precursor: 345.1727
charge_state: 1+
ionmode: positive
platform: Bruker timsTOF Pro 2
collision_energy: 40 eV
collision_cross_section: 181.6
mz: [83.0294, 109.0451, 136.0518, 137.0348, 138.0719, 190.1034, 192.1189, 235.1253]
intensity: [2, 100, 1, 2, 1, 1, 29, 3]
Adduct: [M+H]+
Exact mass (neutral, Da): 344.1649
Q: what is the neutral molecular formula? C18H21FN4O2
Can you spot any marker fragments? 109.0451 = fluorobenzyl
Structure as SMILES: COc1ccc(C(=O)NC2CCN(Cc3ccccc3F)CC2)nn1
Molecule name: N-{1-[(2-fluorophenyl)methyl]piperidin-4-yl}-6-methoxypyridazine-3-carboxamide
